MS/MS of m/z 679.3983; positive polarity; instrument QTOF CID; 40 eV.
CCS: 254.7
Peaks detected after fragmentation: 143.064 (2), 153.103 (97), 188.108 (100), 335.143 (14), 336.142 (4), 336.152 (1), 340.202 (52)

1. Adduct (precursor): [2M+H]+
2. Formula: C20H25N3O2
3. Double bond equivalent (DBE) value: 10
4. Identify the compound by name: 1-[3-(1-{[(4,5,6,7-tetrahydro-1,2-benzoxazol-3-yl)methyl]amino}ethyl)phenyl]pyrrolidin-2-one
5. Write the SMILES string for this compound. CC(NCc1noc2c1CCCC2)c1cccc(N2CCCC2=O)c1
